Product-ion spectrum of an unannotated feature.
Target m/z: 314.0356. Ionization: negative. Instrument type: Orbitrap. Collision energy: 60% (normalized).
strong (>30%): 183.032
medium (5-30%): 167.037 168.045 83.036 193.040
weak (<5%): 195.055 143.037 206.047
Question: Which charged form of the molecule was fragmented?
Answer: [M-H]-
Question: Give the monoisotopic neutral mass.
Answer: 315.0426
Question: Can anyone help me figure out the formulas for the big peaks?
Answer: 83.036 C2H3N4-
Question: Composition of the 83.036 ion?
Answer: C2H3N4-
Question: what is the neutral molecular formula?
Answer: C13H9N5O3S
Question: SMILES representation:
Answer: O=C1Nc2ccc(S(=O)(=O)Nc3ncn[nH]3)c3cccc1c23
